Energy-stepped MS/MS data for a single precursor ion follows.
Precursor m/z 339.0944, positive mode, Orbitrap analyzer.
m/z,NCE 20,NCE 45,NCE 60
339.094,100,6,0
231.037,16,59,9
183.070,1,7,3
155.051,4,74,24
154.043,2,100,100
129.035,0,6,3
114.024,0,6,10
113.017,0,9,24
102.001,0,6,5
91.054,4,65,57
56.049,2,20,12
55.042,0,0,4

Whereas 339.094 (C14H19N4O2S2+) is the most intense fragment under gentle conditions, 154.043 (C6H8N3S+) prevails under harsh ones.
ADDUCT: [M+H]+
FRAGMENTS: 231.037 C7H11N4OS2+; 155.051 C6H9N3S+; 154.043 C6H8N3S+; 113.017 C4H5N2S+; 91.054 C7H7+; 56.049 C3H6N+
FORMULA: C14H18N4O2S2
SMILES: Cc1nsc(N(C)C2CN(S(=O)(=O)Cc3ccccc3)C2)n1
NAME: N,3-dimethyl-N-(1-phenylmethanesulfonylazetidin-3-yl)-1,2,4-thiadiazol-5-amine
